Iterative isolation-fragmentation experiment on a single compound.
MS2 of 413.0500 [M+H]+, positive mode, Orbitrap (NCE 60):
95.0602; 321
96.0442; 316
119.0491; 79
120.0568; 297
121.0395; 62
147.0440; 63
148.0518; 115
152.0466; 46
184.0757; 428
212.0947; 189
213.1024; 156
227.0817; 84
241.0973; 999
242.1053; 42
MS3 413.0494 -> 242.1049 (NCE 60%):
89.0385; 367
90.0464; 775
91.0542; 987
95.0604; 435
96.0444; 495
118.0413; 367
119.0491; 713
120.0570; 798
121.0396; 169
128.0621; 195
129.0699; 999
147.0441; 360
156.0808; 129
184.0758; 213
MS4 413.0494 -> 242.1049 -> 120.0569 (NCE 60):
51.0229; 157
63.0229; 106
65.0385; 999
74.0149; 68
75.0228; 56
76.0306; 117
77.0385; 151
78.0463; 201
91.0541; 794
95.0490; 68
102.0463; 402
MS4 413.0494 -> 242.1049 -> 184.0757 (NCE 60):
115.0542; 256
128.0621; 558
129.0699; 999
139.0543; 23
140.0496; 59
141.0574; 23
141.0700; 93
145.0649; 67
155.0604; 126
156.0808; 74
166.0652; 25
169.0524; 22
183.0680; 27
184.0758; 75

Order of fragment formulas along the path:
C20H18BrN2O3+ -(C6H4BrO)-> C14H14N2O2+ -(C6H6N2O)-> C8H8O+
Give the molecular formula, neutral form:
C20H17BrN2O3
Structural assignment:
COc1ccc(C(=O)Nc2cccnc2)cc1COc1ccccc1Br
Structure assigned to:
3-[(2-bromophenoxy)methyl]-4-methoxy-N-(3-pyridinyl)benzamide
